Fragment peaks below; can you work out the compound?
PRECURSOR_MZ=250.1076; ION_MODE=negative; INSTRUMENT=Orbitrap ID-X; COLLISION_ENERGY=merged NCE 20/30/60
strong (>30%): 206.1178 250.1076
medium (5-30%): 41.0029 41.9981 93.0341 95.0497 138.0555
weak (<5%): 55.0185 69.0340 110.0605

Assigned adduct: [M-H]-. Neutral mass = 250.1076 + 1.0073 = 251.1149 Da.
5 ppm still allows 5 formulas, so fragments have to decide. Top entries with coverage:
C8H18ClN5O2 -0.1 ppm, 90%
C7H18N5O3P +0.6 ppm, 38%
C13H17NO4 -3.5 ppm, 100%
C13H17NO4 explains the most fragment signal, so it is taken as the formula (-3.5 ppm, 6 rings plus double bonds).
Product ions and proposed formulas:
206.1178 C12H16NO2-, loss of carbon dioxide (CO2)
138.0555 C7H8NO2-, loss of C6H8O2
95.0497 C6H7O-, loss of C7H9NO3
93.0341 C6H5O-, loss of C7H11NO3
41.9981 CNO-, loss of C12H16O3; cyanate
41.0029 C2HO-, loss of C11H15NO3
Fragment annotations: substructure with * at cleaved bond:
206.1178 *C1(C)CCN(C(=O)c2oc(C)cc2C)C1
95.0497 *c1oc(C)cc1C
93.0341 *c1oc(C)cc1C
ID: Cc1cc(C)c(C(=O)N2CCC(C)(C(=O)O)C2)o1  FORMULA: C13H17NO4
